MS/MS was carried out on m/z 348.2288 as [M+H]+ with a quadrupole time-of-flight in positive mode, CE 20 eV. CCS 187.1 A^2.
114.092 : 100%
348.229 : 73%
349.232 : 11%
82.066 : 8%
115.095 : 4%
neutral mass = 347.2209
formula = C19H29N3O3
rdbe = 7
groups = amide, methoxy, tertiary amine, pyridine, pyrrolidine
smiles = COC1CC(C(=O)N(Cc2ccnc(OC(C)C)c2)C2CC2)N(C)C1
